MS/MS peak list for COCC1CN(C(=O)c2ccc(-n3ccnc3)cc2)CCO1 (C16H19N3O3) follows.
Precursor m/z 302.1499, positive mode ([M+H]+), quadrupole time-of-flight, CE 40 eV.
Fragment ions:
strong (>30%): 144.069 [C9H8N2+] 171.056 [C10H7N2O+] 302.150 [C16H20N3O3+]
medium (5-30%): 116.050 [C8H6N+] 143.061 [C9H7N2+] 144.045 [C9H6NO+] 158.084 173.071 [C10H9N2O+] 200.083 [C11H10N3O+] 200.119 [C12H14N3+] 214.098 [C12H12N3O+]
weak (<5%): 270.124 [C15H16N3O2+]
Ion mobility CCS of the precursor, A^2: 181.4
